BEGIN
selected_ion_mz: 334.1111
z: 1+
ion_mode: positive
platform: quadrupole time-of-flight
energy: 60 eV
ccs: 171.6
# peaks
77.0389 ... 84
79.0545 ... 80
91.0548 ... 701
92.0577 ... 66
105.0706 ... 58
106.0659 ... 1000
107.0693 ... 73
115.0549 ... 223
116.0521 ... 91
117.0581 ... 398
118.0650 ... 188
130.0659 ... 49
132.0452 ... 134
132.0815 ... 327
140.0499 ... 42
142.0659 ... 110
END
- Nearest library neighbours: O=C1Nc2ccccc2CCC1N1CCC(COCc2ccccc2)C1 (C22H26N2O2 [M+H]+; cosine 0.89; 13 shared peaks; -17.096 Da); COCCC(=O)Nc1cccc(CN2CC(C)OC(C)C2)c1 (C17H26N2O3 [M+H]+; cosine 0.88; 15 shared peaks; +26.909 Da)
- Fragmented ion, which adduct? [M+H]+
- Neutral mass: 333.1035
- What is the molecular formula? C17H19NO4S
- Can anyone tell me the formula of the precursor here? C17H20NO4S+
- Diagnostic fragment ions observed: 91.0548 = benzyl/tropylium; 77.0389 = phenyl
- Structural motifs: amide, sulfone, methoxy, benzene ring
- Give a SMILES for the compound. COC(C)C(=O)Nc1ccccc1CS(=O)(=O)c1ccccc1
